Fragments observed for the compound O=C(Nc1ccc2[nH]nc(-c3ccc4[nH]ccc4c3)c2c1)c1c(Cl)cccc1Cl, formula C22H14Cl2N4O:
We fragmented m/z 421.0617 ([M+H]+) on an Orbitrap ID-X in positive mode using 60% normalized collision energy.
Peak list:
134.0600, 2
172.9557, 100
221.0951, 18
248.1059, 6
250.0978, 3
275.0935, 2
